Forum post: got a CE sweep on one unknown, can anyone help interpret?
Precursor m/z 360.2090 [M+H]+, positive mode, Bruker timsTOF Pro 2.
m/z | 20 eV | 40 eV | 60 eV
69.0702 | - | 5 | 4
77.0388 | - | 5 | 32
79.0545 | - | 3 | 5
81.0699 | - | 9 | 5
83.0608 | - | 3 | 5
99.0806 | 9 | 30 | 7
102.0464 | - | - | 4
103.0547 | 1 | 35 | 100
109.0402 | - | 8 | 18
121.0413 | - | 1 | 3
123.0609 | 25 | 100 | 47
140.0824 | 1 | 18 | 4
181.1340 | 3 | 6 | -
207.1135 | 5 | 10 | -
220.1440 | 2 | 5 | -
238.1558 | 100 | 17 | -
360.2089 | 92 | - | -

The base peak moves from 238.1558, C12H20N3O2+, at the lowest energy to 103.0547, C8H7+, at the highest.
Question: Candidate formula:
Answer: C20H26FN3O2
Question: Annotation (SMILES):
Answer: Cc1c(C(=O)N(C)C(C)c2ccccc2F)cnn1CC1CCOCC1
